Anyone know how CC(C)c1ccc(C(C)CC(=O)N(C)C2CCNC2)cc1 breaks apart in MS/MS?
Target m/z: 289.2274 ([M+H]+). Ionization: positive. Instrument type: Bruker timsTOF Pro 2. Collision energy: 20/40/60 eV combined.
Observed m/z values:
<pre>
  70.0651	17 (C4H8N+)
  73.0761	12 (C3H9N2+)
  84.0809	3 (C5H10N+)
  91.0543	10 (C7H7+)
  101.1075	74 (C5H13N2+)
  105.0701	16 (C8H9+)
  117.0700	6 (C9H9+)
  119.0860	8 (C9H11+)
  132.0935	4 (C10H12+)
  147.0809	4 (C10H11O+)
  147.1174	52 (C11H15+)
  289.2279	100 (C18H29N2O+)
</pre>
